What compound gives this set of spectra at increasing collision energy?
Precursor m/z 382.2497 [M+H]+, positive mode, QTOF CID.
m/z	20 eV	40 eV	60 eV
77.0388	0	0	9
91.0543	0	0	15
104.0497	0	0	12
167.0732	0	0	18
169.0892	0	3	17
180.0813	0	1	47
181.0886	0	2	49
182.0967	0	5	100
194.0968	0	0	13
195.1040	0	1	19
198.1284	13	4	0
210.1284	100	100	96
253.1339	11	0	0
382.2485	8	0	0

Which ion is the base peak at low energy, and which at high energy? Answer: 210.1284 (C15H16N+) and 182.0967 (C13H12N+), respectively.
{"fragments": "253.1339 C16H17N2O+; 210.1284 C15H16N+; 198.1284 C14H16N+; 195.1040 C14H13N+; 194.0968 C14H12N+; 182.0967 C13H12N+; 181.0886 C13H11N+; 180.0813 C13H10N+", "formula": "C23H31N3O2", "smiles": "CCN(c1ccccc1)c1ccc(CNC(=O)N2CC(C)C(C)(CO)C2)cc1"}
